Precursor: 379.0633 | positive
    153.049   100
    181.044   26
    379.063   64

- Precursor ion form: [M+H]+
- Formulas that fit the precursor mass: C12H16FN4O5PS (-0.7 ppm), C16H15ClN4O3S (+1.8 ppm), C17H8ClFN8 (+4.2 ppm), C9H11F5N6O3S (+7.1 ppm), C19H8F6N2 (-8.3 ppm); 188 CHNOPSFCl formulas within 10 ppm
- Molecular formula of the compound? C16H15ClN4O3S
- Fragmentation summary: 181.044 C8H9N2OS+, 153.049 C7H9N2S+
- Please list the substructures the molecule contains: amide; lactam; benzene ring; pyrrolidine; thiazole; aryl chloride
- Connectivity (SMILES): O=C1COc2c(cc(Cl)cc2NC(=O)C2CCCN2c2nccs2)N1
- Which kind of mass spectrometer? Bruker timsTOF Pro 2
- Collision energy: 20 eV
- CCS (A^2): 189.4
